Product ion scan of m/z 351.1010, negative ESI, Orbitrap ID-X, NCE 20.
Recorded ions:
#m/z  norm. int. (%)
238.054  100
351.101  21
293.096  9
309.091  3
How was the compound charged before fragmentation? [M-H]-. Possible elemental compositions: C13H18F2N2O7 (+0.2 ppm), C9H23ClFN4O5P (+1.2 ppm), C16H20N2O5S (-2.9 ppm), C14H19F3N2O3S (+4.1 ppm); 53 CHNOPSFCl formulas within 5 ppm. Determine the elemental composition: C16H20N2O5S. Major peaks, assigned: 309.091 C14H17N2O4S-; 293.096 C14H17N2O3S-; 238.054 C11H12NO3S-. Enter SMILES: C=CCN(CC(=O)O)S(=O)(=O)c1ccc2c(c1)CCCN2C(C)=O.
